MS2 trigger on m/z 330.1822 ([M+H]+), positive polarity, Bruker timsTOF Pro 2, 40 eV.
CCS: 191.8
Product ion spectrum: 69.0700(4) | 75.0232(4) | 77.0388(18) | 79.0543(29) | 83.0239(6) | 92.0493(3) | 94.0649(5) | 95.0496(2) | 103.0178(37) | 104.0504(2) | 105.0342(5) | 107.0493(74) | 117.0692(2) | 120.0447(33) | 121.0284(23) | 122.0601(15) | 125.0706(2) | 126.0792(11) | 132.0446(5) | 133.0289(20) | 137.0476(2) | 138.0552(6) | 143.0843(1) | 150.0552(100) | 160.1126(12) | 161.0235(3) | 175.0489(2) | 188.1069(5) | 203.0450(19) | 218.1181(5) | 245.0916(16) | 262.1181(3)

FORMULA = C18H23N3O3
SMILES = CC(C)c1noc(COc2ccc(C(=O)NC3CCCC3)cc2)n1
